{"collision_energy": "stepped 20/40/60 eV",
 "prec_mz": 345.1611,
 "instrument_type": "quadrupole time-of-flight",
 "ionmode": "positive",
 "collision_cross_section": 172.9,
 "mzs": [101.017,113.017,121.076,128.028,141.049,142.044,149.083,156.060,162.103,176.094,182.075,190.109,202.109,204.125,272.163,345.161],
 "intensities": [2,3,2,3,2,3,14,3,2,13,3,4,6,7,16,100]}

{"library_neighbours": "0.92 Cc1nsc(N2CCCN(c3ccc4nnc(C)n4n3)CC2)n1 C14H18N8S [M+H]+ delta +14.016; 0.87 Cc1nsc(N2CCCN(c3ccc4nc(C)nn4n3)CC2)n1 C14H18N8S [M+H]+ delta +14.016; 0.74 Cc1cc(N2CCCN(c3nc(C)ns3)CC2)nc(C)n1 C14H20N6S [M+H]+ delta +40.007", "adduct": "[M+H]+", "formula": "C15H20N8S", "smiles": "CCc1nnc2ccc(N3CCCN(c4nc(C)ns4)CC3)nn12"}
